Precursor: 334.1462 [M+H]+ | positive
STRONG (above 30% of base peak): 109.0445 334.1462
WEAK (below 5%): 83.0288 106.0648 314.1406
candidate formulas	C19H16FN5 (-0.2 ppm), C12H24N5O2PS (+0.3 ppm), C8H21F2N7O3S (-1.6 ppm); 25 CHNOPSFCl formulas within 5 ppm
formula	C19H16FN5
smiles	Cc1ccccc1-n1ncc2c(NCc3ccc(F)cc3)ncnc21
instrument	Orbitrap ID-X
collision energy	NCE 20/45/60 merged
